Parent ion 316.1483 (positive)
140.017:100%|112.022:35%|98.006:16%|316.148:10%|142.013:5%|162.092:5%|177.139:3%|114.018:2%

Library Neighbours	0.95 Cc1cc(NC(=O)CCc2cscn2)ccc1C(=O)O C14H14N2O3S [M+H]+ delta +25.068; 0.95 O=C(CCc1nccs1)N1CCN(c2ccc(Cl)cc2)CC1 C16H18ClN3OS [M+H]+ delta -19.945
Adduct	[M+H]+
Neutral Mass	315.1405
Candidate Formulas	C17H21N3OS (+1.6 ppm), C9H25N5O3S2 (+3.6 ppm), C11H21ClF3N5 (-8.7 ppm); 34 CHNOPSFCl formulas within 10 ppm
Formula	C17H21N3OS
Smiles	Cc1cccc(N2CCN(C(=O)CCc3nccs3)CC2)c1
Instrument	Bruker timsTOF Pro 2
Collision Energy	20/40/60 eV combined
Ccs	181.7
